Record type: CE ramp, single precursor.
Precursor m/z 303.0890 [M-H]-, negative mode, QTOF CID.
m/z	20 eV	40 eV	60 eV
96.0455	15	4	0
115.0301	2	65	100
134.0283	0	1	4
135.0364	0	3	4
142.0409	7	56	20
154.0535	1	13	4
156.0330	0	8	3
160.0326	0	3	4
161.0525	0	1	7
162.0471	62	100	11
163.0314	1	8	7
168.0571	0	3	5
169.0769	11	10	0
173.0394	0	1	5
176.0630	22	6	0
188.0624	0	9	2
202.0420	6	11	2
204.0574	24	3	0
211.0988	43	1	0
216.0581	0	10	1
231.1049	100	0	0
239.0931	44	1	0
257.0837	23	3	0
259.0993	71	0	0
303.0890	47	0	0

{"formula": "C14H13FN4O3", "smiles": "C(C(=O)O)N(C(=O)c1ccc(-n2cncn2)c(F)c1)C1CC1"}
